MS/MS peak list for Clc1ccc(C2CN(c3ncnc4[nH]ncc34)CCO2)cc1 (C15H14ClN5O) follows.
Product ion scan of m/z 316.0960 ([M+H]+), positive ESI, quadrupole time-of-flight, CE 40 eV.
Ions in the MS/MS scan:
80.0501: 0.10,
93.0456: 0.06,
107.0605: 0.08,
108.0434: 0.04,
118.0404: 0.05,
120.0442: 0.07,
121.0514: 0.19 (C5H5N4+),
135.0670: 1.00,
148.0625: 0.09 (C6H6N5+),
162.0780: 0.94 (C7H8N5+),
245.0599: 0.06,
316.0964: 0.76 (C15H15ClN5O+)
CCS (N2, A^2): 176.7
